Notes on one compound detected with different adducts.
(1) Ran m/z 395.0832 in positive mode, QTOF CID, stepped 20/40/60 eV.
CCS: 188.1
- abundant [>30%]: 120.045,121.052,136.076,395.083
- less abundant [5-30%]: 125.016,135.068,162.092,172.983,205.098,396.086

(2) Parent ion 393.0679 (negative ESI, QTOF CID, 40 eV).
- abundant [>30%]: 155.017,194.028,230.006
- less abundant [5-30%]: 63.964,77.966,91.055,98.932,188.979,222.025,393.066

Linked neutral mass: 394.0759 from 395.0832 as [M+H]+, 394.0752 from 393.0679 as [M-H]-
1. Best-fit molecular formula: C18H19ClN2O4S
2. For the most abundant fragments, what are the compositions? from the [M+H]+ precursor, 205.098 C11H13N2O2+, 172.983 C7H6ClOS+, 136.076 C8H10NO+, 125.016 C7H6Cl+, 120.045 C7H6NO+
3. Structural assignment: C1(=O)C(NS(=O)(=O)c2ccc(C)cc2Cl)CCN1c1ccccc1OC
